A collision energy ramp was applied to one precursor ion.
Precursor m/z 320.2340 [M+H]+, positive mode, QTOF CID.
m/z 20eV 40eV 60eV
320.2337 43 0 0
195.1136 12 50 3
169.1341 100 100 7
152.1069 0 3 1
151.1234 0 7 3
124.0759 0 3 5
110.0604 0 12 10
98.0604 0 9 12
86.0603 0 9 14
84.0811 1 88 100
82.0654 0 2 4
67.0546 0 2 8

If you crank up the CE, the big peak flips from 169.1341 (C9H17N2O+) to 84.0811 (C5H10N+).
Product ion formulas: 195.1136 C10H15N2O2+, 169.1341 C9H17N2O+, 110.0604 C6H8NO+, 98.0604 C5H8NO+, 86.0603 C4H8NO+, 84.0811 C5H10N+
Molecular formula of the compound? C18H29N3O2
Identify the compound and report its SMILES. C12CCC(C1)C(CNC(=O)N1CCCC(N3CCCC3=O)C1)C2
